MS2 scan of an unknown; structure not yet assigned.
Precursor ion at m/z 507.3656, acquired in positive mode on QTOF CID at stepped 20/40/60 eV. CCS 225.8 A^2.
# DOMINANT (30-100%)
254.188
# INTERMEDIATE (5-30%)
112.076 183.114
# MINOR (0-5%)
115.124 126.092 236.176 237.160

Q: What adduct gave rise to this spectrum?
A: [2M+H]+
Q: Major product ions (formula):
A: 254.188 C13H24N3O2+; 183.114 C9H15N2O2+; 112.076 C6H10NO+
Q: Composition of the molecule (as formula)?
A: C13H23N3O2
Q: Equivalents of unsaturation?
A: 4
Q: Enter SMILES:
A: CC1CC(=O)NC(C(=O)N2CCNC(C)(C)C2)C1
